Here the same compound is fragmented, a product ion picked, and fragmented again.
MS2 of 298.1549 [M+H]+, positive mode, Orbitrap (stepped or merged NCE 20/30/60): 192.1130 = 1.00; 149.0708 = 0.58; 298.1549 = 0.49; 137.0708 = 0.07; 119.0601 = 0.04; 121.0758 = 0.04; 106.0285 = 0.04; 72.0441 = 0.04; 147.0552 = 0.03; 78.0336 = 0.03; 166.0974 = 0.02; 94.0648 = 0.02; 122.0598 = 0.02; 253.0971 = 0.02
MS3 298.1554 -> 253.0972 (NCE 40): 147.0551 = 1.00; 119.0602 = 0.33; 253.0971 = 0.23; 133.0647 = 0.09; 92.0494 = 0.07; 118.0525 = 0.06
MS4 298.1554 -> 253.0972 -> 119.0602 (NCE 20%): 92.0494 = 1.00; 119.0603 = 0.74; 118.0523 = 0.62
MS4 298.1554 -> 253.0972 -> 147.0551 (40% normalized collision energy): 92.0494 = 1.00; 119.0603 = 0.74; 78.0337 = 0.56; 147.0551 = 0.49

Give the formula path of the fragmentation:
C17H20N3O2+ -(C2H7N)-> C15H13N2O2+ -(C8H6O2)-> C7H7N2+
C17H20N3O2+ -(C2H7N)-> C15H13N2O2+ -(C7H6O)-> C8H7N2O+
1. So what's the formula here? C17H19N3O2
2. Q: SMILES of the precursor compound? CN(C)C(=O)c1ccc(N2CCOc3ccccc3C2)nc1
